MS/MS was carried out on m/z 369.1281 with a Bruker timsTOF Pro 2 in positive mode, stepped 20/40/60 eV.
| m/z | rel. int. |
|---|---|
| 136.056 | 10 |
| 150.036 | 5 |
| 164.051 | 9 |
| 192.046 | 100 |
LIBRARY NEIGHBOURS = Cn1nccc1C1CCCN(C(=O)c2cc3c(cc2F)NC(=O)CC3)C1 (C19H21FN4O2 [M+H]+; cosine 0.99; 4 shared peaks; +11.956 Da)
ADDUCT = [M+H]+
FORMULA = C17H21FN2O4S
PRECURSOR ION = C17H22FN2O4S+
FRAGMENTS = 192.046 C10H7FNO2+; 164.051 C9H7FNO+; 150.036 C8H5FNO+; 136.056 C8H7FN+
SMILES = CC(CS(C)(=O)=O)N(C(=O)c1cc2c(cc1F)NC(=O)CC2)C1CC1
